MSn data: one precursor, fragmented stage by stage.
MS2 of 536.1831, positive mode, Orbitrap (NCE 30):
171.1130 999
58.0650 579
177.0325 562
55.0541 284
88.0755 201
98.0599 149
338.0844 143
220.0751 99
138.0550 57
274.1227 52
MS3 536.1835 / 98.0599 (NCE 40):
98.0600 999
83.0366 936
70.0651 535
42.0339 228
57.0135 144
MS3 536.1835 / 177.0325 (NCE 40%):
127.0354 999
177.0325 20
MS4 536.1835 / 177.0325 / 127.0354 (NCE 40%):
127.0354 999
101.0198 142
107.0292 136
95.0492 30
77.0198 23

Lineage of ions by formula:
C23H30F4N3O5S+, minus C18H22F4N2O4S gives C5H8NO+
C23H30F4N3O5S+, minus C15H25N3O5S gives C8H5F4+, minus CF2 gives C7H5F2+
Which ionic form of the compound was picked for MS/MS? [M+H]+. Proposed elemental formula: C23H29F4N3O5S. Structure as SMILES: CCC(NC(=O)C(CS(=O)(=O)CC1CC1)NC(c1ccc(F)cc1)C(F)(F)F)C(=O)C(=O)NC1CC1.
